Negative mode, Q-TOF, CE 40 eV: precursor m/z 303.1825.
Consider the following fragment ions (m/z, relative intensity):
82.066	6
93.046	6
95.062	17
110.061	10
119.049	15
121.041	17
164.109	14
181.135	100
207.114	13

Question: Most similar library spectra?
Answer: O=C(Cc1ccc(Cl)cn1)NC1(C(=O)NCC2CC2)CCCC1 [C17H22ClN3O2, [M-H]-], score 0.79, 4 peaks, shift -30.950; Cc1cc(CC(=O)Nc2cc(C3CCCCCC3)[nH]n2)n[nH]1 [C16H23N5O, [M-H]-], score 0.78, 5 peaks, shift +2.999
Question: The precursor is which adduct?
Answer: [M-H]-
Question: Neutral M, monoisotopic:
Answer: 304.1899
Question: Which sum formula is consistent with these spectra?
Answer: C16H24N4O2
Question: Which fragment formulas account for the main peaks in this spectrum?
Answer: 181.135 C10H17N2O-, 164.109 C10H14NO-, 121.041 C6H5N2O-, 119.049 C8H7O-, 95.062 C5H7N2-
Question: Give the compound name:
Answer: N-(cyclopropylmethyl)-1-[2-(5-methyl-1H-pyrazol-3-yl)acetamido]cyclopentane-1-carboxamide
Question: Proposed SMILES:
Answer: Cc1cc(CC(=O)NC2(C(=O)NCC3CC3)CCCC2)n[nH]1
